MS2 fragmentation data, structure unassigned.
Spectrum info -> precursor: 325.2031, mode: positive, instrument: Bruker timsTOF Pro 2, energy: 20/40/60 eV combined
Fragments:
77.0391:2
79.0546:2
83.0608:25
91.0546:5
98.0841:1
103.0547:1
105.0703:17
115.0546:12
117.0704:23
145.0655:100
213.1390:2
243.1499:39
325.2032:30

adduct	[M+H]+
neutral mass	324.1950
diagnostic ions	91.0546 = benzyl/tropylium, 77.0391 = phenyl
formula	C19H24N4O
smiles	CN1CCN(C(=O)c2ccc3c(c2)CCC3)CC1c1nccn1C
name	4-(2,3-dihydro-1H-indene-5-carbonyl)-1-methyl-2-(1-methyl-1H-imidazol-2-yl)piperazine
